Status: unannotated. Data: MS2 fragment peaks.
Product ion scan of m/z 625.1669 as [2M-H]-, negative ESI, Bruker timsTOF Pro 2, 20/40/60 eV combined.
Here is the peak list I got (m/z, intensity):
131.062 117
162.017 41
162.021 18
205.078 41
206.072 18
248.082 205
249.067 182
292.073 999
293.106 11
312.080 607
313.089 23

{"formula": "C16H12FN3O3", "smiles": "O=C(Cc1n[nH]c2ccccc12)Nc1cc(C(=O)O)ccc1F"}
